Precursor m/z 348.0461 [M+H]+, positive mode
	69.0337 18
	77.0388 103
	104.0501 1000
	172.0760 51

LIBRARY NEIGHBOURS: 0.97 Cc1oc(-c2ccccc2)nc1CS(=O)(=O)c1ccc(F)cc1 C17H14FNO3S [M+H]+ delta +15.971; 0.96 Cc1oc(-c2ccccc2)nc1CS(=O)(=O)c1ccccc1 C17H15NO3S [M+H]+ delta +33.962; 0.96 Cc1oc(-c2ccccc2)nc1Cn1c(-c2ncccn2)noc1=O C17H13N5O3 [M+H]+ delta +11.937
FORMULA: C17H14ClNO3S
FRAGMENTS: 172.0760 C11H10NO+; 77.0388 C6H5+
GROUPS: sulfone; benzene ring; aryl chloride
NAME: 4-[(2-chlorobenzenesulfonyl)methyl]-5-methyl-2-phenyl-1,3-oxazole
SMILES: Cc1oc(-c2ccccc2)nc1CS(=O)(=O)c1ccccc1Cl
INSTRUMENT: Bruker timsTOF Pro 2
COLLISION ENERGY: 60 eV
CCS: 176.6
